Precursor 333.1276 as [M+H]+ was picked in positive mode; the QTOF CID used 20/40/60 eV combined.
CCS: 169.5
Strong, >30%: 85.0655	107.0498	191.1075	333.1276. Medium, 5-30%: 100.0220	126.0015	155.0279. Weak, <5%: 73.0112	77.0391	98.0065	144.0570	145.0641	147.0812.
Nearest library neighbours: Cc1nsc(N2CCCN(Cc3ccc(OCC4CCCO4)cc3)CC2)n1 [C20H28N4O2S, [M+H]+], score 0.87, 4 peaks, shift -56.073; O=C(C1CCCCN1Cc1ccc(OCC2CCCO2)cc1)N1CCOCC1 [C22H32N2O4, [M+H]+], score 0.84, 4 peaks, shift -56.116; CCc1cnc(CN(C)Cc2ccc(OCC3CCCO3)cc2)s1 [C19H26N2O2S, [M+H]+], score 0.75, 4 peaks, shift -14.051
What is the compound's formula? C17H20N2O3S
Substructures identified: amide, benzene ring, thiazole
Which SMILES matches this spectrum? Cc1ncsc1C(=O)NCc1ccc(OCC2CCCO2)cc1
Name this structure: 4-methyl-N-({4-[(oxolan-2-yl)methoxy]phenyl}methyl)-1,3-thiazole-5-carboxamide
